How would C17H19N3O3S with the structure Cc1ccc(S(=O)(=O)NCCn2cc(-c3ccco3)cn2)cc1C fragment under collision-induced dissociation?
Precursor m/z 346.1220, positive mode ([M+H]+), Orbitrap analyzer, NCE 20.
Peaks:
S 30-100%: [346.122 [C17H20N3O3S+]]
M 5-30%: [169.032 [C8H9O2S+] / 175.074 [C9H9N3O+] / 177.090 [C9H11N3O+] / 212.074 [C10H14NO2S+]]
W 0-5%: [134.047 [C7H6N2O+] / 135.055 [C7H7N2O+] / 148.063 [C8H8N2O+] / 153.037 [C8H9OS+] / 174.066 [C9H8N3O+]]
